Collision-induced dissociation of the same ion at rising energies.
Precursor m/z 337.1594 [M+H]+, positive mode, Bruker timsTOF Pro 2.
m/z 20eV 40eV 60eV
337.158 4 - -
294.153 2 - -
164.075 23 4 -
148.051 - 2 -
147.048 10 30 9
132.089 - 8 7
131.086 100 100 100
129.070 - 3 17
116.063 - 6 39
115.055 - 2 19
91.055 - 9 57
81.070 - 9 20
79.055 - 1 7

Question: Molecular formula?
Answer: C17H24N2O3S
Question: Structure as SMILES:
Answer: O=C(NCc1ccc2c(c1)CCC2)NCC1CCS(=O)(=O)CC1
Question: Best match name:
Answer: 3-[(2,3-dihydro-1H-inden-5-yl)methyl]-1-[(1,1-dioxo-1lambda6-thian-4-yl)methyl]urea
